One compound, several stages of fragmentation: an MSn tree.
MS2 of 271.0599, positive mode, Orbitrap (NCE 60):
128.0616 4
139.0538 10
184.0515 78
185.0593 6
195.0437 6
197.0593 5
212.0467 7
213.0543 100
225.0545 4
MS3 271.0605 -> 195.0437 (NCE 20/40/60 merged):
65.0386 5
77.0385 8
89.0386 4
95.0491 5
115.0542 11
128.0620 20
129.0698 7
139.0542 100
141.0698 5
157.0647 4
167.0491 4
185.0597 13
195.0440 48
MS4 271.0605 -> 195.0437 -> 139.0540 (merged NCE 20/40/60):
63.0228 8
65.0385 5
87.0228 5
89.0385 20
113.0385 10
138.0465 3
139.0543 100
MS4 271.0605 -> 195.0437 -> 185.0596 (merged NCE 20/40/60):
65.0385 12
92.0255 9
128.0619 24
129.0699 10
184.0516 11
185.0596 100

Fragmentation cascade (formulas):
C15H11O5+ -(C2H4O3)-> C13H7O2+ -(C2O2)-> C11H7+
1. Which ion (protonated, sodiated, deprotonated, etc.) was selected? [M+H]+
2. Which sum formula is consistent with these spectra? C15H10O5
3. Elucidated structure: O=C(O)COc1ccc2c(=O)c3ccccc3oc2c1
